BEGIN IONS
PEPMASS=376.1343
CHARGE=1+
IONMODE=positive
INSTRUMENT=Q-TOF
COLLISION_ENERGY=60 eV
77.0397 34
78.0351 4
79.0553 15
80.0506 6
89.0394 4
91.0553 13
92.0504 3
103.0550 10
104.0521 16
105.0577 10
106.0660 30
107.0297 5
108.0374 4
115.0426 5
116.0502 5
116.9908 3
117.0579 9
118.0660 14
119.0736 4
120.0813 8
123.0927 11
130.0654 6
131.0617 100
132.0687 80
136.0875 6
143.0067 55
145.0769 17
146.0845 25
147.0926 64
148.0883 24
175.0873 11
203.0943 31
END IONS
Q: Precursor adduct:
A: [M+H]+
Q: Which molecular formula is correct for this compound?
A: C18H19ClFN5O
Q: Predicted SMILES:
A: Cc1nn(C)c(C)c1-c1cc(C(=O)N(C)Cc2ccc(F)cc2Cl)[nH]n1
